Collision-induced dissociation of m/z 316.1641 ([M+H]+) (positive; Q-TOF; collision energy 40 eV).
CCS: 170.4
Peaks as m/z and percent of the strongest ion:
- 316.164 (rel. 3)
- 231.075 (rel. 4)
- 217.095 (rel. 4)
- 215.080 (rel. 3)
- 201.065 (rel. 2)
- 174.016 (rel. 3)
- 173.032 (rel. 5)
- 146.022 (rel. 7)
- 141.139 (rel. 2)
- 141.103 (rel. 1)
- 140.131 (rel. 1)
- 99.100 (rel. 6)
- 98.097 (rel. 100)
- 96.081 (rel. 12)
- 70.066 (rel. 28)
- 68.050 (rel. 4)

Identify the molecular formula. C15H20F3N3O
Structural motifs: amide; tertiary amine; pyridine; pyrrolidine; trifluoromethyl
Proposed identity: N-ethyl-N-(1-ethylpyrrolidin-3-yl)-6-(trifluoromethyl)pyridine-2-carboxamide
What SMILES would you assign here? CCN1CCC(N(CC)C(=O)c2cccc(C(F)(F)F)n2)C1
